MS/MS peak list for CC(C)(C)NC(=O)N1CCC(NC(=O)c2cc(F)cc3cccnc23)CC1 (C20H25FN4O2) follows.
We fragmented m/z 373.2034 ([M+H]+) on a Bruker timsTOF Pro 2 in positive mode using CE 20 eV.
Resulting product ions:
84.082,0.13 [C5H10N+]  173.052,0.39 [C10H6FN2+]  175.068,0.04 [C10H8FN2+]
191.062,0.06 [C10H8FN2O+]  256.125,0.19 [C15H15FN3+]  274.135,1.00 [C15H17FN3O+]
300.115,0.15 [C16H15FN3O2+]  317.141,0.86 [C16H18FN4O2+]  373.204,0.77 [C20H26FN4O2+]
